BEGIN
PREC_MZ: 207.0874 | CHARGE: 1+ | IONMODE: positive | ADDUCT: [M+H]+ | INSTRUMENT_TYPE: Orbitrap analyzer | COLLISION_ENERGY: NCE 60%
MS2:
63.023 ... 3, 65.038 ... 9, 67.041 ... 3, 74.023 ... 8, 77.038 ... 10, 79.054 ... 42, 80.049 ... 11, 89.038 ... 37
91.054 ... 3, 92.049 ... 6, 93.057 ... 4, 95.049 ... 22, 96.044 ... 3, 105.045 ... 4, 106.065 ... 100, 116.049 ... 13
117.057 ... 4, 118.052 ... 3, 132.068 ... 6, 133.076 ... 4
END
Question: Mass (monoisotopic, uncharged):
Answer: 206.0804
Question: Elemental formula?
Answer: C9H10N4O2
Question: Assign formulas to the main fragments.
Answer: 116.049 C8H6N+, 89.038 C7H5+, 79.054 C6H7+
Question: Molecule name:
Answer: 4-Azido-L-phenylalanine
Question: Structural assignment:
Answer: [N-]=[N+]=Nc1ccc(CC(N)C(=O)O)cc1
